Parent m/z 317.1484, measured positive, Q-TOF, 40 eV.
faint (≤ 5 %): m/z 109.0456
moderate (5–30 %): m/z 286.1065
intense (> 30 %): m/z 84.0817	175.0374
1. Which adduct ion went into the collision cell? [M+H]+
2. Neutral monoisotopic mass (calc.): 316.1399
3. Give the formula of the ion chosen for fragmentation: C15H20F3N2O2+
4. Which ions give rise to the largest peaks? 286.1065 C14H15F3NO2+, 175.0374 C8H6F3O+, 84.0817 C5H10N+
5. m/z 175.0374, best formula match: C8H6F3O+
6. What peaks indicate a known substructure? 84.0817 = tetrahydropyridinium (piperidine type)
7. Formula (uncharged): C15H19F3N2O2
8. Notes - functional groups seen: amide; secondary amine; benzene ring; piperidine; trifluoromethyl
9. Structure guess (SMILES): CNC1CCCN(C(=O)Cc2ccc(OC(F)(F)F)cc2)C1
